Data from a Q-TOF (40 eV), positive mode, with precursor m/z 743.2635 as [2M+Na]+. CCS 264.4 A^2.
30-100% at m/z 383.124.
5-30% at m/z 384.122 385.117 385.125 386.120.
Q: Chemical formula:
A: C18H21ClN4O2
Q: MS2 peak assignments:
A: 383.124 C18H21ClN4NaO2+
